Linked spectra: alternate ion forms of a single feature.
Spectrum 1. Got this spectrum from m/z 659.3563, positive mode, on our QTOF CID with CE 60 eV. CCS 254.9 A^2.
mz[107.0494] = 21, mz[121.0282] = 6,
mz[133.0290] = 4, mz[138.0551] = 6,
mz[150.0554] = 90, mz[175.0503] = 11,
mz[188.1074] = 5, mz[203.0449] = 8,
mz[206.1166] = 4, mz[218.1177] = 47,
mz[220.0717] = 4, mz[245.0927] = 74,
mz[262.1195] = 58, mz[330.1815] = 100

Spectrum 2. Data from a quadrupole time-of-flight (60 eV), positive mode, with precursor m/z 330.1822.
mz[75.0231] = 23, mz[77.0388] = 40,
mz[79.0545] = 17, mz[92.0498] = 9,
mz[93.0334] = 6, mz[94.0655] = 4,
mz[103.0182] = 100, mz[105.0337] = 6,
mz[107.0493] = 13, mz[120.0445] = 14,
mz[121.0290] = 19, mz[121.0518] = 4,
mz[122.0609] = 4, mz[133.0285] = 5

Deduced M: 329.1745 from 659.3563 as [2M+H]+; 329.1749 from 330.1822 as [M+H]+.
Deduce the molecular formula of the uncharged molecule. C18H23N3O3. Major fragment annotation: from the [2M+H]+ precursor, 330.1815 C18H24N3O3+; 262.1195 C13H16N3O3+; 245.0927 C13H13N2O3+; 218.1177 C13H16NO2+; 150.0554 C8H8NO2+. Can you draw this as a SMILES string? CC(C)c1noc(COc2ccc(C(=O)NC3CCCC3)cc2)n1. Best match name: N-cyclopentyl-4-{[3-(propan-2-yl)-1,2,4-oxadiazol-5-yl]methoxy}benzamide.
